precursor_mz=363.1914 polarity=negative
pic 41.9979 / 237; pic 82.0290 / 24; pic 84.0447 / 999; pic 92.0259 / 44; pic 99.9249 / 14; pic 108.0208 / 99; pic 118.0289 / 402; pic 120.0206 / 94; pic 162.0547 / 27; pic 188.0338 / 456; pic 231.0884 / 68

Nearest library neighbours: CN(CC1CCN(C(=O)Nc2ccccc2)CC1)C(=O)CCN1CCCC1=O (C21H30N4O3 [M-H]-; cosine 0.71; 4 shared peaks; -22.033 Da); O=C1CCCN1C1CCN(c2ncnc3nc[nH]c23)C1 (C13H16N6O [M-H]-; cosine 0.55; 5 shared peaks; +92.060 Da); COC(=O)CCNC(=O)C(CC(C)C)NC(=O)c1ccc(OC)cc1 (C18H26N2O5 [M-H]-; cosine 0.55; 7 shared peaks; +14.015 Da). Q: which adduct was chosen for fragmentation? [M-H]-. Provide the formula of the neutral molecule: C19H28N2O5. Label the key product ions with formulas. 188.0338 C10H6NO3-; 120.0206 C7H4O2-; 118.0289 C7H4NO-; 84.0447 C4H6NO-; 41.9979 CNO-. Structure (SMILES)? C(CCNC(=O)C(CC(C)C)NC(=O)c1ccc(OC)cc1)C(=O)OC. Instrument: Orbitrap ID-X. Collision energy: NCE 60%.
